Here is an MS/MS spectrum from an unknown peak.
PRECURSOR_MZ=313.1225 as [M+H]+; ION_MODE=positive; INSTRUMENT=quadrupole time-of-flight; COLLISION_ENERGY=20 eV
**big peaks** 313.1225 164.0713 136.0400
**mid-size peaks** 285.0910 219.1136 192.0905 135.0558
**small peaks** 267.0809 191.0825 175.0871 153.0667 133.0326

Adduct [M+H]+ -> M = 313.1225 - 1.0073 = 312.1152 Da
formula_candidates=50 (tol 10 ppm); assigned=C14H20N2O4S; error=+2.7 ppm; rdbe=6
Explaining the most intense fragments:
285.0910 C12H17N2O4S+, loss of ethylene (C2H4)
192.0905 C10H12N2O2+, loss of C4H9O2S
164.0713 C9H10NO2+, loss of C5H11NO2S
136.0400 C7H6NO2+, loss of C7H15NO2S
135.0558 C7H7N2O+, loss of C7H14O3S
The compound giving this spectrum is 2-ethoxy-6-methyl-N-(3-methyl-1,1-dioxo-1lambda6-thiolan-3-yl)pyridine-3-carboxamide, C14H20N2O4S, SMILES CCOc1nc(C)ccc1C(=O)NC1(C)CCS(=O)(=O)C1.
